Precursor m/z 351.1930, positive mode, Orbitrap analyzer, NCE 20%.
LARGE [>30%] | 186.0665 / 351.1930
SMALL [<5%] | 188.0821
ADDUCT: [M+H]+
CANDIDATE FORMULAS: C21H25F3O (-0.1 ppm), C19H22N6O (+0.6 ppm), C17H32FO2PS (+3.6 ppm); 22 CHNOPSFCl formulas within 5 ppm
FORMULA: C19H22N6O
FRAGMENTS: 186.0665 C10H8N3O+
SMILES: Cn1cc(-c2ncccc2C(=O)N2CCC(c3ccnn3C)CC2)cn1
